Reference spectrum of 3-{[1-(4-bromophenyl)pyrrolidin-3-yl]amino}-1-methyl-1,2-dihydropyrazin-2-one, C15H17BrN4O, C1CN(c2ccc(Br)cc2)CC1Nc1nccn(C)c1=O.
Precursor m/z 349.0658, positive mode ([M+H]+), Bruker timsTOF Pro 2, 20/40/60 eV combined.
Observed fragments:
{117.058, 24}[C8H7N+]  {150.067, 39}[C7H8N3O+]  {154.949, 24}[C6H4Br+]  {181.960, 26}[C7H5BrN+]  {224.004, 55}  {349.066, 100}[C15H18BrN4O+]
